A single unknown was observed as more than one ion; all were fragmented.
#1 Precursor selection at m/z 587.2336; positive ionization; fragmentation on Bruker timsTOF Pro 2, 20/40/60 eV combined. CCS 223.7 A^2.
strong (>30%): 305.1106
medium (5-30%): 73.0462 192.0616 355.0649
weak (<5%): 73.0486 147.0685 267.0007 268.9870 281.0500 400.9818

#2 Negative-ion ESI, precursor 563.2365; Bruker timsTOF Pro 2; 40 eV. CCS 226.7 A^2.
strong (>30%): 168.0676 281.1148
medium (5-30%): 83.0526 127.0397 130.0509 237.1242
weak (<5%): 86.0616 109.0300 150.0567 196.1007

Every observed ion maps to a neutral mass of 282.1222 from 587.2336 as [2M+Na]+; 282.1219 from 563.2365 as [2M-H]-.
Formula	C13H18N2O5
Fragments	from the [2M-H]- precursor, 281.1148 C13H17N2O5-; 237.1242 C12H17N2O3-; 168.0676 C8H10NO3-; 130.0509 C5H8NO3-; 127.0397 C6H7O3-
Smiles	Cc1noc(C)c1C(C)C(=O)N1CCOCC1C(=O)O
